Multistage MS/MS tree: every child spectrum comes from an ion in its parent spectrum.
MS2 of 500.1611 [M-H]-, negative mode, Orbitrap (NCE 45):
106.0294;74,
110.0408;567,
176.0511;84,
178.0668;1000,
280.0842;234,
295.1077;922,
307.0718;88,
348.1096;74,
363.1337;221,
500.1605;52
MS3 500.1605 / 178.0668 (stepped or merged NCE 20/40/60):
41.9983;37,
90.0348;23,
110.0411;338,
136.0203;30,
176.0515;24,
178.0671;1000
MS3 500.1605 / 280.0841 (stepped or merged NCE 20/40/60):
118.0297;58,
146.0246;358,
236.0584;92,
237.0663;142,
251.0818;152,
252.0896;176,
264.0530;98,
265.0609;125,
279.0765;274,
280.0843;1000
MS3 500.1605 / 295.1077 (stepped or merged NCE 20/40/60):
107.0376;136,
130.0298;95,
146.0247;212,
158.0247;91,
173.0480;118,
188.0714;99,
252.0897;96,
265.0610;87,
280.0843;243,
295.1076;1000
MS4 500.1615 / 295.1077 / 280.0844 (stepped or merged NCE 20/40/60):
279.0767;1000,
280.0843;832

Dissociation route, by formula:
C28H23FN3O5-, minus C12H11FNO2 gives C16H12N2O3-
C28H23FN3O5-, minus C11H8FNO2 gives C17H15N2O3-, minus CH3 gives C16H12N2O3-
- Identify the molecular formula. C28H24FN3O5
- State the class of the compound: Organooxygen compounds / Ethers
- State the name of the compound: Cabozantinib
- Predicted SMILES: COc1cc2nccc(Oc3ccc(NC(=O)C4(C(=O)Nc5ccc(F)cc5)CC4)cc3)c2cc1OC
